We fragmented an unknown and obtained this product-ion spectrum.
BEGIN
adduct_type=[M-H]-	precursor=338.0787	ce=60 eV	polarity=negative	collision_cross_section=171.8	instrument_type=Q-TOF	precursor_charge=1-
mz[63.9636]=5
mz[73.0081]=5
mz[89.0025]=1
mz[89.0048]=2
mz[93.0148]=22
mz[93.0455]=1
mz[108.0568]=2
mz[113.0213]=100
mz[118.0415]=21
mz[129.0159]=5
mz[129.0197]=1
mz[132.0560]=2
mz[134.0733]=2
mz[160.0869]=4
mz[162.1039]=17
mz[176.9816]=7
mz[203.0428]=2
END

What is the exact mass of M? 339.0853. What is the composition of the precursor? C15H14F2N3O2S-. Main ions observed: 162.1039 C9H12N3-; 118.0415 C6H4N3-; 113.0213 C6H3F2-; 93.0148 C6H2F-; 63.9636 O2S-. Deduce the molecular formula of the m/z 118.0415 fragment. C6H4N3-. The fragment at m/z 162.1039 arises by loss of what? C6H2F2O2S. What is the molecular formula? C15H15F2N3O2S. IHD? 9. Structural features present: sulfonamide, benzene ring, pyridine, pyrrolidine, aryl fluoride. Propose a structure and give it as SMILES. O=S(=O)(Nc1cccnc1N1CCCC1)c1ccc(F)c(F)c1.
